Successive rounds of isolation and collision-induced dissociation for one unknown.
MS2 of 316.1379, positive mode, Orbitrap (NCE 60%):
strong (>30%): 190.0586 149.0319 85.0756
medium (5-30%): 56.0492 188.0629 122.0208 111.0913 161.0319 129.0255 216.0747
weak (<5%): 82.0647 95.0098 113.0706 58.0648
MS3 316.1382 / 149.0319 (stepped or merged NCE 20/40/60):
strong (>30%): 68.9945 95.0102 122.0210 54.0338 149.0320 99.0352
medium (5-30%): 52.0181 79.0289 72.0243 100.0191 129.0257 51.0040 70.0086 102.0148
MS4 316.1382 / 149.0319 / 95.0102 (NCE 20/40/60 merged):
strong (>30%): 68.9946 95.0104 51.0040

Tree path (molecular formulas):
C13H17F3N5O+, minus C8H13N3O gives C5H4F3N2+, minus C2H2N2 gives C3H2F3+
- which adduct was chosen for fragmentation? [M+H]+
- Chemical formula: C13H16F3N5O
- Give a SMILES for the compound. C1(N2CCNC(=O)C2)CN(c2cc(C(F)(F)F)nc(C)n2)C1
